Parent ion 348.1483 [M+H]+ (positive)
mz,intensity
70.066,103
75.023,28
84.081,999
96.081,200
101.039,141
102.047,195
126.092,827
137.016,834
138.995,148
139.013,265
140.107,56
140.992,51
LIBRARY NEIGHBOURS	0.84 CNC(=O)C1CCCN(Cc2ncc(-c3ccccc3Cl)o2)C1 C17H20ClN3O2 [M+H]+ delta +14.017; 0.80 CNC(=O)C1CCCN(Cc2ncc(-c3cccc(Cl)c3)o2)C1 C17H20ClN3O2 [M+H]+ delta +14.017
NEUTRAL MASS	347.1401
FORMULA	C18H22ClN3O2
FRAGMENTS	140.107 C8H14NO+; 126.092 C7H12NO+; 96.081 C6H10N+; 84.081 C5H10N+; 70.066 C4H8N+
DIAGNOSTIC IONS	84.081 = tetrahydropyridinium (piperidine type)
SMILES	CC(=O)N(C)C1CCN(Cc2ncc(-c3ccccc3Cl)o2)CC1
INSTRUMENT	Bruker timsTOF Pro 2
COLLISION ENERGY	60 eV
CCS	183.9
